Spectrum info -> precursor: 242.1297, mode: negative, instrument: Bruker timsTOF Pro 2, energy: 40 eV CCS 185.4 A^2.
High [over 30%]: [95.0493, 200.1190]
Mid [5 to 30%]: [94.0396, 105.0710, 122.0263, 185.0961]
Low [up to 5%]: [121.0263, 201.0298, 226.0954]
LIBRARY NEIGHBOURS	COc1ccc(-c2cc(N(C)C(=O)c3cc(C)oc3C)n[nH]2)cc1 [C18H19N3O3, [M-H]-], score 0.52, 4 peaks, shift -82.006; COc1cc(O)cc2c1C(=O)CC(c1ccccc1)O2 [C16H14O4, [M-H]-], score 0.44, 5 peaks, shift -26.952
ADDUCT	[M-H]-
CANDIDATE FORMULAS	C14H17N3O (-0.8 ppm), C6H19ClFN7 (-1.9 ppm), C7H14FN9 (+5.6 ppm); 7 CHNOPSFCl formulas within 10 ppm
FORMULA	C14H17N3O
FRAGMENTS	226.0954 C13H12N3O-; 121.0263 C5H3N3O-; 105.0710 C8H9-; 94.0396 C4H4N3-
NAME	N-{3-[2-(2-methylphenyl)ethyl]-1H-pyrazol-5-yl}acetamide
SMILES	c1(NC(C)=O)cc(CCc2ccccc2C)n[nH]1
